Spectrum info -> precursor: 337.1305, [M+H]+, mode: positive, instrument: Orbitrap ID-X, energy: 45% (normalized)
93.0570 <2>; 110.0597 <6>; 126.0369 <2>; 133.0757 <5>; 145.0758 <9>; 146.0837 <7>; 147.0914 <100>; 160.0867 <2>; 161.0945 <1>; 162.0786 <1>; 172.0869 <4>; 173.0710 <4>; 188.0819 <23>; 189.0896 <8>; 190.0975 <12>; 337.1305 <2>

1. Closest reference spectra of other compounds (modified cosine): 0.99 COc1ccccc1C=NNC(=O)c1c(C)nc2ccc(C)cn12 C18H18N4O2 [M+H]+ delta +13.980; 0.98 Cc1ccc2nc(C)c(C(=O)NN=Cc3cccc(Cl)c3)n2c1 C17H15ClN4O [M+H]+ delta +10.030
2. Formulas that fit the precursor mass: C13H25ClF3O2P (-0.2 ppm), C18H16N4O3 (+2.9 ppm), C14H24O7S (-3.1 ppm); 34 CHNOPSFCl formulas within 5 ppm
3. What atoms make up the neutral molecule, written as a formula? C18H16N4O3
4. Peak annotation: 190.0975 C10H12N3O+; 188.0819 C10H10N3O+; 147.0914 C9H11N2+
5. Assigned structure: Cc1ccn2c(C(=O)NN=Cc3ccc4c(c3)OCO4)c(C)nc2c1
